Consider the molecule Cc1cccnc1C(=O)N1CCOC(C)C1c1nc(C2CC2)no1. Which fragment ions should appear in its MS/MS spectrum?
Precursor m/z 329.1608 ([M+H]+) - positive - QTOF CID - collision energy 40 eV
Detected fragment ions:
Ion m/z|Height|Ion
219.114|0.116|C12H15N2O2+
134.061|0.048|C8H8NO+
120.045|0.198|C7H6NO+
110.061|0.061|C6H8NO+
92.050|1.000|C6H6N+
